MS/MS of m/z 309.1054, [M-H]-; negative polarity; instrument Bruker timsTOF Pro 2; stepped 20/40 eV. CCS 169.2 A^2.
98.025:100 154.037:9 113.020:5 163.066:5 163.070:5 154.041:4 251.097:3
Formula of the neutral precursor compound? C15H16F2N2O3. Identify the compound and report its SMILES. CCC(NC(=O)COc1cc(C)on1)c1cc(F)ccc1F.
